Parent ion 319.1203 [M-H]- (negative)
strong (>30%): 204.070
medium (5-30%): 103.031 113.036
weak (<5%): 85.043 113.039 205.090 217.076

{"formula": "C18H16N4O2", "fragments": "204.070 C14H8N2-, 113.039 C9H5-, 113.036 C4H5N2O2-", "smiles": "CNC(=O)CNC(=O)c1cc(-c2cccnc2)nc2ccccc12", "instrument": "Bruker timsTOF Pro 2", "collision_energy": "60 eV", "ccs": "181.8"}
